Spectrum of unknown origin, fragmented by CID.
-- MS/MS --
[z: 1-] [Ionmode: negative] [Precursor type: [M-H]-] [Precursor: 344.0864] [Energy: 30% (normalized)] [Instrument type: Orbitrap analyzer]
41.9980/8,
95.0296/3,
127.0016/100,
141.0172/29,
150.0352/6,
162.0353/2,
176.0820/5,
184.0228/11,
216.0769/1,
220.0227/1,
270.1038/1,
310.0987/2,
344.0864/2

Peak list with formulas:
176.0820 C9H10N3O-, 141.0172 C7H6FS-, 127.0016 C6H4FS-, 95.0296 C6H4F-, 41.9980 CNO-
What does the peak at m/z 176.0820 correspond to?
C9H10N3O-
Give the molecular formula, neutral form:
C17H16FN3O2S
Elucidated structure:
c1cc(CNC(=O)CSc2ccc(F)cc2)oc1-c1ccnn1C
